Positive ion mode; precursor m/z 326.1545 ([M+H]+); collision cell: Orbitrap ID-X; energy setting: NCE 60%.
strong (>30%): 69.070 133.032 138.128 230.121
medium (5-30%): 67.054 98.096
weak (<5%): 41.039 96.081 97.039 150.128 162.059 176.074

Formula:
C15H23N3O3S
Best-matching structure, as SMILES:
O=S1(=O)CCC(CN2CCC(COc3ncccn3)CC2)C1
